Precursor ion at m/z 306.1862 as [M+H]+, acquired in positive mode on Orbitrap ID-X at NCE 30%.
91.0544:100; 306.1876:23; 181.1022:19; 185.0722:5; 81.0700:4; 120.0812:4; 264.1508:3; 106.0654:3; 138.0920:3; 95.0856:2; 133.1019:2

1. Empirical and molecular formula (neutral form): C21H23NO
2. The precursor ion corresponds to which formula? C21H24NO+
3. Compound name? 1-[(2,2-diphenylcyclopropyl)carbonyl]piperidine
4. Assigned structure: O=C(C1CC1(c1ccccc1)c1ccccc1)N1CCCCC1
